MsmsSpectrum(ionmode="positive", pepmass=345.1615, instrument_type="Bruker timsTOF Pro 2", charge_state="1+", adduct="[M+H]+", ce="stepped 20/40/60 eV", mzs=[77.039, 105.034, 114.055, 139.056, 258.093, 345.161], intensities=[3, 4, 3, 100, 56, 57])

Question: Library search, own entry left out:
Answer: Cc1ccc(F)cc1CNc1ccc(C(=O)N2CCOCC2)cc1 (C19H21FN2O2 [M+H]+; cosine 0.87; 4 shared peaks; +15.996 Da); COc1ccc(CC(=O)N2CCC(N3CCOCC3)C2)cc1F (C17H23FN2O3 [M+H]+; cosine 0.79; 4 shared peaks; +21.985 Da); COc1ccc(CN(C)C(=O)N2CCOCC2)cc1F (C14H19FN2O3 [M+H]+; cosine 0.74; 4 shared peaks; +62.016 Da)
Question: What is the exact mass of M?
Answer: 344.1536
Question: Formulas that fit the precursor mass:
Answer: C12H21FN8OS (-0.2 ppm), C19H21FN2O3 (+1.8 ppm), C16H26Cl2N4 (+2.2 ppm), C16H25FN2O3S (-8.0 ppm); 62 CHNOPSFCl formulas within 10 ppm
Question: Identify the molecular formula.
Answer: C19H21FN2O3
Question: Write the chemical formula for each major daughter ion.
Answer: 258.093 C15H13FNO2+; 139.056 C8H8FO+; 105.034 C7H5O+
Question: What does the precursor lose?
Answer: C4H9NO (morpholine) to 258.093
Question: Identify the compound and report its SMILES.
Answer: COc1ccc(CNc2ccc(C(=O)N3CCOCC3)cc2)cc1F
